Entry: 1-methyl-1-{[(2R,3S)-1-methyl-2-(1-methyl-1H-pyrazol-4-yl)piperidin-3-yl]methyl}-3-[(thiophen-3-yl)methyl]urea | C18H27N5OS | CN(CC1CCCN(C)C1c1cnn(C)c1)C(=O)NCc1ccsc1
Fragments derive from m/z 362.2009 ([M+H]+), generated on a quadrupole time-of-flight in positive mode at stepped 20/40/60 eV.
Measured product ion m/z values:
192.1502; 100.0 = C11H18N3+
362.2011; 94.4 = C18H28N5OS+
135.0920; 45.0 = C8H11N2+
95.0605; 37.6 = C5H7N2+
180.1501; 24.6 = C10H18N3+
223.1924; 18.9 = C12H23N4+
110.0967; 17.7 = C7H12N+
149.1077; 9.8 = C9H13N2+
161.1077; 7.5 = C10H13N2+
108.0811; 7.3 = C7H10N+
97.0108; 6.3 = C5H5S+
94.0654; 5.6 = C6H8N+
CCS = 184.1
